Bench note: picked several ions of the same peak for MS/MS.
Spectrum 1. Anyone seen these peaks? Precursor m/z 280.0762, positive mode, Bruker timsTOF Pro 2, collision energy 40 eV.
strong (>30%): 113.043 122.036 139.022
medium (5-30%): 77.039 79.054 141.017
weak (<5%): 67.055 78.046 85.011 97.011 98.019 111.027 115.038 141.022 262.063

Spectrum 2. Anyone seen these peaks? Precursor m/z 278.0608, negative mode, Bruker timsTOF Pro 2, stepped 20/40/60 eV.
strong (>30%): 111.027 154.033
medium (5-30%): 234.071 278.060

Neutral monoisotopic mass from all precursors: 279.0689 from 280.0762 as [M+H]+, 279.0681 from 278.0608 as [M-H]-.
- Based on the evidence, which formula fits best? C12H13N3O3S
- Assign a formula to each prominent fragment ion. from the [M-H]- precursor, 234.071 C11H12N3OS-; 154.033 C7H8NOS-; 111.027 C6H7S-
- Proposed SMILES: OC(=O)Cn1ccc(NC(=O)c2sc(C)cc2C)n1
- What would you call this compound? 2-[3-(3,5-dimethylthiophene-2-amido)-1H-pyrazol-1-yl]acetic acid
